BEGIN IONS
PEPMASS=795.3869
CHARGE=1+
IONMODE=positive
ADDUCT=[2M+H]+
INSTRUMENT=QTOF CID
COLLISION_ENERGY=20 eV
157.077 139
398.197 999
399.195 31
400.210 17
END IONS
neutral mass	397.1903
formula	C24H23N5O
fragments	398.197 C24H24N5O+, 157.077 C10H9N2+
rdbe	16
smiles	CN(Cc1cnn(-c2ccccc2)c1)C(=O)c1cc(C2CC2)nn1-c1ccccc1
name	3-cyclopropyl-N-methyl-1-phenyl-N-[(1-phenyl-1H-pyrazol-4-yl)methyl]-1H-pyrazole-5-carboxamide
